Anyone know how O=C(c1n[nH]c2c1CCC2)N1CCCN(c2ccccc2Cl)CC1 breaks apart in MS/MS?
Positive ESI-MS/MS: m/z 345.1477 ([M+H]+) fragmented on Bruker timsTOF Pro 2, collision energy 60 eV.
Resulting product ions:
strong (>30%): 135.0558 [C7H7N2O+]
medium (5-30%): 77.0394 [C6H5+] 130.0660 [C9H8N+] 134.0718 [C7H8N3+]
weak (<5%): 140.0269 [C7H7ClN+] 154.0422 [C8H9ClN+]
Ion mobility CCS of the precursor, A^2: 177.1
